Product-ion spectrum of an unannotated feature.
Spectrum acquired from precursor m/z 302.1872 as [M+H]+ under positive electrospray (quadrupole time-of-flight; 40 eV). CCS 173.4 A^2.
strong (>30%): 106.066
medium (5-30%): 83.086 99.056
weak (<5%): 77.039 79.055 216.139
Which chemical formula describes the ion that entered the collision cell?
C17H24N3O2+
Which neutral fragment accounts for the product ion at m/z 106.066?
C10H16N2O2
MolecularFormula:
C17H23N3O2
What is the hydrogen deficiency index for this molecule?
8
SMILES:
N(C(=O)CC1CCCC1)c1ccccc1CN1CCNC1=O
